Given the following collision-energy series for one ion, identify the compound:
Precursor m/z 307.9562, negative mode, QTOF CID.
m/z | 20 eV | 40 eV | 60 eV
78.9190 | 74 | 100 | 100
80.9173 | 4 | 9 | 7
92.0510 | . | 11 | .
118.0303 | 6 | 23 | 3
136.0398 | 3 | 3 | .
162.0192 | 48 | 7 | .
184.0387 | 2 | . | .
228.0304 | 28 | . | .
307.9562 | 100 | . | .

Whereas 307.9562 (C12H7BrNO4-) is the most intense fragment under gentle conditions, 78.9190 (Br-) prevails under harsh ones.
Precursor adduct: [M-H]-
What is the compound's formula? C12H8BrNO4
Structure, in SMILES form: O=C(O)c1ccc(NC(=O)c2ccc(Br)o2)cc1
Chemical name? 4-(5-bromofuran-2-amido)benzoic acid
